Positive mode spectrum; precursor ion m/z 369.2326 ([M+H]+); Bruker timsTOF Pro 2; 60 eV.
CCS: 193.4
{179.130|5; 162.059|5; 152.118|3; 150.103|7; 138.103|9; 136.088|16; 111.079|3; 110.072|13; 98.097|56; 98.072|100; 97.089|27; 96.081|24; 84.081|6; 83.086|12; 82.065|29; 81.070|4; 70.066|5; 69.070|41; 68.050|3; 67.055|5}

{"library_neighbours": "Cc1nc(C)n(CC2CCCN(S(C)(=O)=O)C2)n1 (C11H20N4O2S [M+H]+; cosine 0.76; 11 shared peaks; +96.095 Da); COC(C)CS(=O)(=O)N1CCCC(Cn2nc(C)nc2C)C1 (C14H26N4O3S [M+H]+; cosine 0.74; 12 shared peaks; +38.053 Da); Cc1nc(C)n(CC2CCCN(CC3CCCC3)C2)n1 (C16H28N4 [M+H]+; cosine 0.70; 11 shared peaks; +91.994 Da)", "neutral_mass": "368.2246", "formula": "C18H32N4O2S", "fragments": "136.088 C7H10N3+; 110.072 C5H8N3+; 98.097 C6H12N+; 98.072 C4H8N3+; 97.089 C6H11N+; 96.081 C6H10N+; 82.065 C5H8N+; 69.070 C5H9+", "smiles": "Cc1nc(C)n(CC2CCCN(S(=O)(=O)CCC3CCCCC3)C2)n1"}
